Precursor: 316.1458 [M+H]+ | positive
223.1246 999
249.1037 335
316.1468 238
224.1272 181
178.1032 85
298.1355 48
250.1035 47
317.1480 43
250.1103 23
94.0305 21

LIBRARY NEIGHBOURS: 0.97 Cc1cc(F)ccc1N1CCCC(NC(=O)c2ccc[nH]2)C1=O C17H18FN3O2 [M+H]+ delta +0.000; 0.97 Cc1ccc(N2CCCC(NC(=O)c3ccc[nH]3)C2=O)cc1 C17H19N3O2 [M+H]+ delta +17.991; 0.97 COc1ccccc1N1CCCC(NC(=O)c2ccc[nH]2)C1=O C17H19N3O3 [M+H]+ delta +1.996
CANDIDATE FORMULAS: C17H18FN3O2 (+0.7 ppm), C18H22NO2P (-0.9 ppm), C10H18FN9S (-1.5 ppm), C14H19F2N3O3 (-2.9 ppm), C11H23ClFN3O4 (+7.7 ppm); 34 CHNOPSFCl formulas within 10 ppm
FORMULA: C17H18FN3O2
FRAGMENTS: 298.1355 C17H17FN3O+, 249.1037 C13H14FN2O2+, 223.1246 C12H16FN2O+, 178.1032 C11H13FN+
NEUTRAL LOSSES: H2O (water) to 298.1355
SMILES: Cc1ccc(F)c(N2CCCC(NC(=O)c3ccc[nH]3)C2=O)c1
INSTRUMENT: Bruker timsTOF Pro 2
COLLISION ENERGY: 20 eV
CCS: 173.8
